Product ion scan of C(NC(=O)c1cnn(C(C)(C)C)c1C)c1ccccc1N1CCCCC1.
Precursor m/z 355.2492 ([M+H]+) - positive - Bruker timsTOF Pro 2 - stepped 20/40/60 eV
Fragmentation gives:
174.129 : 100 C12H16N+ / 355.250 : 88 C21H31N4O+ / 109.040 : 47 C5H5N2O+ / 162.128 : 25 C11H16N+ / 146.097 : 15 C10H12N+
118.066 : 12 C8H8N+ / 165.103 : 8 C9H13N2O+ / 131.074 : 5 C9H9N+ / 91.055 : 3 C7H7+ / 130.066 : 3 C9H8N+
106.066 : 2 C7H8N+
